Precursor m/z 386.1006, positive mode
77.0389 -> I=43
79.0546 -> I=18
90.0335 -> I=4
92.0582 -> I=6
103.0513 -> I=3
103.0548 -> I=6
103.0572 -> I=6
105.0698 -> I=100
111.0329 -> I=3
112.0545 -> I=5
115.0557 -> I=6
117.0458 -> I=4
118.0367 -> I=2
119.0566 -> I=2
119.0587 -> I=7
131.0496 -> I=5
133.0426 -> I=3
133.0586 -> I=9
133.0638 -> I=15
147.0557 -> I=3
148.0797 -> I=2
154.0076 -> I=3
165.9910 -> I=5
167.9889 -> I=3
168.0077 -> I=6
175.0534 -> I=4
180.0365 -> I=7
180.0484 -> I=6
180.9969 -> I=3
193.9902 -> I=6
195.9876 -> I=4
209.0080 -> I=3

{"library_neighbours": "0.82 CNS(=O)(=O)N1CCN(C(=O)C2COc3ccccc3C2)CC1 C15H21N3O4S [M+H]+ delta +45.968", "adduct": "[M+H]+", "neutral_mass": "385.0942", "formula": "C18H16ClN5O3", "diagnostic_ions": "77.0389 = phenyl", "smiles": "COc1cc(-n2cnnn2)c(Cl)cc1C(=O)NC1CCOc2ccccc21", "name": "5-chloro-N-(3,4-dihydro-2H-1-benzopyran-4-yl)-2-methoxy-4-(1H-1,2,3,4-tetrazol-1-yl)benzamide", "instrument": "Bruker timsTOF Pro 2", "collision_energy": "60 eV", "ccs": "201.8"}
